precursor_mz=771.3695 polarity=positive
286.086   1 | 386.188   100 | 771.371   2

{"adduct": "[2M+H]+", "formula": "C21H24FN3O3", "smiles": "CN1CCN(C(=O)c2ccc(CNC(=O)COc3ccc(F)cc3)cc2)CC1", "name": "2-(4-fluorophenoxy)-N-{[4-(4-methylpiperazine-1-carbonyl)phenyl]methyl}acetamide", "instrument": "Bruker timsTOF Pro 2", "collision_energy": "20 eV", "ccs": "275.2"}
